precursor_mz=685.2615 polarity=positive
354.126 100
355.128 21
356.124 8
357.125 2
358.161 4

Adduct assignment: [2M+Na]+. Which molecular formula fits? C17H21N3O2S. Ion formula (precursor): C34H42N6NaO4S2+. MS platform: Bruker timsTOF Pro 2. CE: 40 eV. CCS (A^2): 254.5.
